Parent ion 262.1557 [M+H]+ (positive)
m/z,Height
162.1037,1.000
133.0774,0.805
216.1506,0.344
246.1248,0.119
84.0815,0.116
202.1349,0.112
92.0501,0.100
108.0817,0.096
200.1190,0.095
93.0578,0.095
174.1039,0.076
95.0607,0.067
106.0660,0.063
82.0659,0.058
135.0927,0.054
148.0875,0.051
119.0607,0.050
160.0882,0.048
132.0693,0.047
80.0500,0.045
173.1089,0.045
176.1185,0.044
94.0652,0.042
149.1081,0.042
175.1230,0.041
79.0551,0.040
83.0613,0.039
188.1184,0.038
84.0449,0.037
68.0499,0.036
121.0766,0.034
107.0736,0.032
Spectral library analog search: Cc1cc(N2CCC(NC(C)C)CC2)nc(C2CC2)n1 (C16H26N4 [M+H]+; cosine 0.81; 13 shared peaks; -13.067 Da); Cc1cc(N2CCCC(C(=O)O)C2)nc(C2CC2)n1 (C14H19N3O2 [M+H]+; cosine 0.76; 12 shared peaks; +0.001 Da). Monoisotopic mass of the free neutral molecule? 261.1477. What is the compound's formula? C14H19N3O2. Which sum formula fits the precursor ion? C14H20N3O2+. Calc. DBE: 7. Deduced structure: Cc1cc(N2CCC(C)(C(=O)O)C2)nc(C2CC2)n1. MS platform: Bruker timsTOF Pro 2. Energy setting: 60 eV. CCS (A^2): 163.2.
